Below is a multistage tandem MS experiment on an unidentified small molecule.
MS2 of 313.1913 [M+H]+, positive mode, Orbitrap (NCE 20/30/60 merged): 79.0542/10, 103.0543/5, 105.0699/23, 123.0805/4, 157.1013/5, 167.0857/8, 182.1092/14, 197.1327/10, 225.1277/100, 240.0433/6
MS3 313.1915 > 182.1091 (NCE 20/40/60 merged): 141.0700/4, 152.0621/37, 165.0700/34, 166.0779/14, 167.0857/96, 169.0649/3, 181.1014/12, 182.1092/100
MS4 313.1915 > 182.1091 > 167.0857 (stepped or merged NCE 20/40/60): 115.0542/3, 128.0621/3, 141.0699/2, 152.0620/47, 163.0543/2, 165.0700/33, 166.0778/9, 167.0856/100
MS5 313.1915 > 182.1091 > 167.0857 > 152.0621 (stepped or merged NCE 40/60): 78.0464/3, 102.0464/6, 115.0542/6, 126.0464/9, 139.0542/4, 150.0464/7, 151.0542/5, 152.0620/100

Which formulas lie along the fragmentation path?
C19H25N2O2+ -(C5H11N2O2)-> C14H14+ -(CH3)-> C13H11+ -(CH3)-> C12H8+
{"formula": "C19H24N2O2", "smiles": "Cc1cc(C)cc(Oc2ccc(CNC(=O)C(C)N)cc2C)c1"}
